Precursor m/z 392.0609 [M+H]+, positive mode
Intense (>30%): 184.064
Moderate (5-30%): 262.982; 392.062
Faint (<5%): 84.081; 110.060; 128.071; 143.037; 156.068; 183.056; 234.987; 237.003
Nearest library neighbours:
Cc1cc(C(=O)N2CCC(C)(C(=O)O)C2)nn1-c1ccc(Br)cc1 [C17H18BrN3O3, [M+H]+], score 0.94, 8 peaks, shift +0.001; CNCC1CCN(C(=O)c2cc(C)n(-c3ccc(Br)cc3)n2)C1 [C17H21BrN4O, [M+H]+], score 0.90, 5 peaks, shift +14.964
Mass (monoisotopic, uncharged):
391.0532
Chemical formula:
C17H18BrN3O3
Substance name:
1-[1-(4-bromophenyl)-5-methyl-1H-pyrazole-3-carbonyl]piperidine-4-carboxylic acid
Proposed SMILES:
Cc1cc(C(=O)N2CCC(C(=O)O)CC2)nn1-c1ccc(Br)cc1
Instrument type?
Bruker timsTOF Pro 2
Which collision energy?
40 eV
Collision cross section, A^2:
184.8
